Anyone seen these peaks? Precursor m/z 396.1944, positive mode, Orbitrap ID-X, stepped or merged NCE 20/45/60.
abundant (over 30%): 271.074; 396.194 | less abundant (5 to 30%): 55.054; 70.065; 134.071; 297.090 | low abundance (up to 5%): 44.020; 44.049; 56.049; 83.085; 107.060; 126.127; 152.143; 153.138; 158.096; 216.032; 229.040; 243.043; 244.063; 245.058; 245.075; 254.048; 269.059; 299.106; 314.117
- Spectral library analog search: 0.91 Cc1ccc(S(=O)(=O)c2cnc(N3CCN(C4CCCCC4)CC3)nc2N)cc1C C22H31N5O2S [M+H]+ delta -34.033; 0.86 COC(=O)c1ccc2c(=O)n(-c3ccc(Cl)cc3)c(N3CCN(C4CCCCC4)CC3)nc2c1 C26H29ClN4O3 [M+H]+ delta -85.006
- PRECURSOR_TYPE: [M+H]+
- Which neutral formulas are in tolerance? C22H26ClN5 (-1.4 ppm), C23H21N7 (+3.2 ppm), C12H26F5N7S (-4.9 ppm); 40 CHNOPSFCl formulas within 5 ppm
- What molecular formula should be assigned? C22H26ClN5
- Precursor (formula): C22H27ClN5+
- Write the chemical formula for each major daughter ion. 314.117 C16H17ClN5+; 297.090 C16H14ClN4+; 271.074 C14H12ClN4+; 83.085 C6H11+; 70.065 C4H8N+; 55.054 C4H7+
- Note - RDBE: 12
- Which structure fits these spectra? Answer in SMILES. Clc1ccc(-c2cc3c(N4CCN(C5CCCCC5)CC4)nccn3n2)cc1
